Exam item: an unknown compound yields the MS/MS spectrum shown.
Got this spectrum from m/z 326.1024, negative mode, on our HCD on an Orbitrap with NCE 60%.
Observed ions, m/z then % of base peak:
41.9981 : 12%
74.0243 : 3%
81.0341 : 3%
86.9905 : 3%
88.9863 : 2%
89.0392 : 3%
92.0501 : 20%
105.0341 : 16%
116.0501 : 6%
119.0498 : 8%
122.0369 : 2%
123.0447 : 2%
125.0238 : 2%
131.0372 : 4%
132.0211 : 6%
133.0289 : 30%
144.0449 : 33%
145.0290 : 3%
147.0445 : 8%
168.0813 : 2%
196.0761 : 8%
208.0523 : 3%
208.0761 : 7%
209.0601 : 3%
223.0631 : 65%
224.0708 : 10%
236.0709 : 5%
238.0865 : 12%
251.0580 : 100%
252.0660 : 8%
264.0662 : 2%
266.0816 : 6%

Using [M-H]-, the arithmetic 326.1024 + 1.0073 gives 327.1097 Da for M.
There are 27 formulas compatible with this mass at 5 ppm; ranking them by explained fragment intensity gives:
C12H18N5O4P +0.1 ppm, 99%
C18H17NO5 -3.0 ppm, 99%
C11H14FN7O4 +1.7 ppm, 98%
C13H18ClN5O3 -0.4 ppm, 97%
C16H19F2NO2S -2.4 ppm, 73%
Parsimony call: C18H17NO5 (-3.0 ppm, RDBE 11) beats C12H18N5O4P, which covers the fragments equally but needs more heteroatom kinds.
The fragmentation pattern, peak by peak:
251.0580 C15H9NO3-, loss of C3H7O2
238.0865 C15H12NO2-, loss of C3H4O3
147.0445 C9H7O2-, loss of C9H9NO3
144.0449 C9H6NO-, loss of C9H10O4
133.0289 C8H5O2-, loss of C10H11NO3
119.0498 C8H7O-, loss of C10H9NO4
105.0341 C7H5O-, loss of C11H11NO4
92.0501 C6H6N-, loss of C12H10O5
41.9981 CNO-, loss of C17H16O4; cyanate
Final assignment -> tranilast, C18H17NO5, O(C)c1ccc(C=CC(=O)Nc2ccccc2C(=O)O)cc1OC
